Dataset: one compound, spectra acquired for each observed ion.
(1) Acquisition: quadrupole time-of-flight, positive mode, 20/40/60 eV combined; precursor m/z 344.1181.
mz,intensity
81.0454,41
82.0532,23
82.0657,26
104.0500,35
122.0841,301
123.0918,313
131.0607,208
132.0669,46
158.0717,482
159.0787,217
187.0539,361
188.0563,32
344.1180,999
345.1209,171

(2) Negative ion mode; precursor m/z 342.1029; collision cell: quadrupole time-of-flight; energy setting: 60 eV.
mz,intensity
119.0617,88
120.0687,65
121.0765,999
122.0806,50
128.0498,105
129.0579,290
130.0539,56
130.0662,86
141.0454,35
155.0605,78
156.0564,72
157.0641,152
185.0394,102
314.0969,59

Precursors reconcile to 343.1108 from 344.1181 as [M+H]+, 343.1102 from 342.1029 as [M-H]-.
Q: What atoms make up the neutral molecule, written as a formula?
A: C16H17N5O2S
Q: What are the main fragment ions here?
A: from the [M+H]+ precursor, 158.0717 C9H8N3+, 123.0918 C7H11N2+, 122.0841 C7H10N2+, 104.0500 C7H6N+, 81.0454 C4H5N2+
Q: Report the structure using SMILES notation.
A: C1CCn2c(S(=O)(=O)Nc3ccc(-c4cn[nH]c4)cc3)cnc2C1
